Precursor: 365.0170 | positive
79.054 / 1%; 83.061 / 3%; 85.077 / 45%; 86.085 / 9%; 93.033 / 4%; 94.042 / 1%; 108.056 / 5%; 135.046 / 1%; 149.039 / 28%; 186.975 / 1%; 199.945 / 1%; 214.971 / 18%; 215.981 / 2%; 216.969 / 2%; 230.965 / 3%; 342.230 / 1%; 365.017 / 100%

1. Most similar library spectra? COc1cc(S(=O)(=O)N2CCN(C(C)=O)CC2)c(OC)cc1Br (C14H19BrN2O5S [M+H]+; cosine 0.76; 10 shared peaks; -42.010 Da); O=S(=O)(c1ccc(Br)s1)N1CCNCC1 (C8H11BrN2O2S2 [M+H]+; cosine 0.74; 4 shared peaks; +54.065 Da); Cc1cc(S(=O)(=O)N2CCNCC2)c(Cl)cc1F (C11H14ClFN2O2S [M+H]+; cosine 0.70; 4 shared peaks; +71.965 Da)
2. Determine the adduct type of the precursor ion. [M+H]+
3. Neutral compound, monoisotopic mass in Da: 364.0092
4. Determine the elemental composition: C12H17BrN2O4S
5. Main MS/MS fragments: 214.971 C8H8BrO2+, 108.056 C7H8O+, 86.085 C4H10N2+, 85.077 C4H9N2+
6. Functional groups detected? methoxy; secondary amine; sulfonamide; benzene ring; piperazine; aryl bromide
7. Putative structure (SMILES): COc1cc(Br)c(S(=O)(=O)N2CCNCC2)cc1OC
8. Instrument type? Bruker timsTOF Pro 2
9. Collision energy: stepped 20/40/60 eV
10. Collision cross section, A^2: 174.8
